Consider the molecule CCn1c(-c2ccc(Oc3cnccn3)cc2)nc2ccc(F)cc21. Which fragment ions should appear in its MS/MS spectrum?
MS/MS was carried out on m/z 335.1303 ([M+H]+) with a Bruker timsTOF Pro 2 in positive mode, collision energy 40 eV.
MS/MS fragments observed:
strong (>30%): 279.105 [C16H12FN4+] 307.136 [C18H16FN4+]
medium (5-30%): 110.040 252.094 278.097 292.112 307.099 [C17H12FN4O+] 335.131 [C19H16FN4O+]
